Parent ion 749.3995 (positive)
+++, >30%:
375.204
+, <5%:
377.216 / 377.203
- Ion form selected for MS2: [2M+H]+
- Mass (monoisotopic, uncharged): 374.1954
- What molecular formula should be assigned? C19H26N4O4
- Instrument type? Bruker timsTOF Pro 2
- Which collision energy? 20 eV
- CCS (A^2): 267.0
